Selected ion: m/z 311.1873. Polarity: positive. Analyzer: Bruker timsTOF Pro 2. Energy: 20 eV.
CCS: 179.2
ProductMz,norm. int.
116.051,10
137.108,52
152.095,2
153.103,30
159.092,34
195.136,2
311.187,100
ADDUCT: [M+H]+
NEUTRAL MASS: 310.1794
FORMULA: C18H22N4O
SMILES: Cc1nn(C)c(C)c1C1COCCN1Cc1ccc(C#N)cc1
NAME: 4-{[3-(1,3,5-trimethyl-1H-pyrazol-4-yl)morpholin-4-yl]methyl}benzonitrile
